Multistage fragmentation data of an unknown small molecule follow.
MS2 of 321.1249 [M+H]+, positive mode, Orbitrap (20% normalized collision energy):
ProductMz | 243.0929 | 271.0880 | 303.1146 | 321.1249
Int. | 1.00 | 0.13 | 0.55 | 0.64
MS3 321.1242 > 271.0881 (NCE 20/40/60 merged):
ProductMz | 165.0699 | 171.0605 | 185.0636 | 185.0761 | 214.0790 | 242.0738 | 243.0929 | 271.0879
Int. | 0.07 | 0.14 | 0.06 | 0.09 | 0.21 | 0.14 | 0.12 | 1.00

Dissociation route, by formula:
C16H18FN2O4+ -(CH6O2)-> C15H12FN2O2+
- What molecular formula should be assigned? C16H17FN2O4
- Identify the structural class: Halobenzenes
- Structural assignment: COC(=O)C1C(c2cccc(F)c2)c2c([nH][nH]c2=O)CC1(C)O
